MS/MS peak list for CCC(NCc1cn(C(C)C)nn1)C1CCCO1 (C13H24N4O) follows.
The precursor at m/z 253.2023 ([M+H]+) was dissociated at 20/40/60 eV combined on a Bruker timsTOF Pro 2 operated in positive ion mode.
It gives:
strong (>30%): 225.1971 253.2026 [C13H25N4O+]
medium (5-30%): 80.0504 [C5H6N+] 81.0580 [C5H7N+] 96.0816 [C6H10N+] 141.1143 [C6H13N4+]
CCS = 163.0
